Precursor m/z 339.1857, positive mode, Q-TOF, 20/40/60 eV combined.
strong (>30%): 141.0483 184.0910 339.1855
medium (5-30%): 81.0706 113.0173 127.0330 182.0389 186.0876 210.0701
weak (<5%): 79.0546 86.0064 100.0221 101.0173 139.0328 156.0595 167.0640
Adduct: [M+H]+
Formula: C16H26N4O2S
Rdbe: 6
Smiles: O(C)C1CC(NC(=O)N2CCCN(c3nccs3)CC2)C1(C)C
